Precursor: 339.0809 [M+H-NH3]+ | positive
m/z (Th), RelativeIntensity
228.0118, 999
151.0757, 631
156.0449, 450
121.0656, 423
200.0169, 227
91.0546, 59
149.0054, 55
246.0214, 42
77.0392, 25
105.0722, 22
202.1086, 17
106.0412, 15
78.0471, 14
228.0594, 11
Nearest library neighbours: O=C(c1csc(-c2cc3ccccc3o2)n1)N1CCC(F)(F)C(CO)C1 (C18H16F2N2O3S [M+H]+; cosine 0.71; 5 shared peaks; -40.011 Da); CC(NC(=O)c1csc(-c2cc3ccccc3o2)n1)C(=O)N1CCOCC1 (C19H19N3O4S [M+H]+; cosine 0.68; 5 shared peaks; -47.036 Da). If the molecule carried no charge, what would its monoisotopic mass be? 355.0991. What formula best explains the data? C18H17N3O3S. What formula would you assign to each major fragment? 228.0118 C12H6NO2S+; 200.0169 C11H6NOS+; 91.0546 C7H7+. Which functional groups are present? amide, benzene ring, piperidine, furan, thiazole. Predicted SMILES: NC(=O)C1CCCCN1C(=O)c1csc(-c2cc3ccccc3o2)n1. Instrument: Bruker timsTOF Pro 2. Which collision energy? 40 eV. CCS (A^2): 183.7.
